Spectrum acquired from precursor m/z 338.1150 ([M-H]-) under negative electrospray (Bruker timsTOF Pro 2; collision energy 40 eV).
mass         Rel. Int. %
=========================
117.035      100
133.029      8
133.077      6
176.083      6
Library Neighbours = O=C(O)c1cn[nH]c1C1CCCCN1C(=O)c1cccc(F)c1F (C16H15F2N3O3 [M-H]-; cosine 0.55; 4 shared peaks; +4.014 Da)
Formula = C18H17N3O4
Fragments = 176.083 C9H10N3O-, 133.077 C8H9N2-, 117.035 C8H5O-
Rdbe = 12
Groups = carboxylic acid, amide, benzene ring, piperidine, furan, pyrazole
Smiles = O=C(O)c1cn[nH]c1C1CCCCN1C(=O)c1coc2ccccc12
